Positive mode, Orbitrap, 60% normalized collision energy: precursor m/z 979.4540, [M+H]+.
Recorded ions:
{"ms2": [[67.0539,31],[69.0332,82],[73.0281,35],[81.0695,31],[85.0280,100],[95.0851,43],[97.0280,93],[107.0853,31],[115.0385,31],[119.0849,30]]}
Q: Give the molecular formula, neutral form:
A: C46H74O20S
Q: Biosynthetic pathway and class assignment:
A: Terpenoids / Triterpenoids
Q: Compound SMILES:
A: S(=O)(=O)(O)OCC1OC(OC2C(O)COC(OC3CCC4(C)C(CCC5(C)C4CCC4C6C7(CC45CO7)OCC(C=C(C)C)C6(C)O)C3(C)C)C2OC2OC(CO)C(O)C2O)C(O)C(O)C1O
Q: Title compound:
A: Bacopaside I
Q: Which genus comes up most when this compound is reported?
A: Bacopa
